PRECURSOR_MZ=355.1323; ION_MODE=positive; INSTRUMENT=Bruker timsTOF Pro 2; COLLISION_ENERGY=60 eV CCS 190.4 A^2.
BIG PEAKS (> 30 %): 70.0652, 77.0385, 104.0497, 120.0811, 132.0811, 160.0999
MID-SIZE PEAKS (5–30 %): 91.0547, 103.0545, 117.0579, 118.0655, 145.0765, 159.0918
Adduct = [M+H]+
Candidate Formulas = C19H19ClN4O (+0.8 ppm), C18H19N4O2P (+1.3 ppm), C19H24ClFOS (+8.4 ppm); 91 CHNOPSFCl formulas within 10 ppm
Formula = C19H19ClN4O
Precursor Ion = C19H20ClN4O+
Smiles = C(#N)c1ccc(NC(=O)CN2CCN(c3ccccc3)CC2)cc1Cl
